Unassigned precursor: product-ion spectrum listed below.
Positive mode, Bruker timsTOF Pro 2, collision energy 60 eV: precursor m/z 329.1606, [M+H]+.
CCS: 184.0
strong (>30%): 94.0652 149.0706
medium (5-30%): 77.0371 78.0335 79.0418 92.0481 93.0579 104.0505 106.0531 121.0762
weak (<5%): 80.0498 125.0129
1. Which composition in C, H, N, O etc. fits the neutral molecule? C17H20N4O3
2. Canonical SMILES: COc1ccc(NC(C)=O)c(NC(=O)c2ccc(N(C)C)nc2)c1
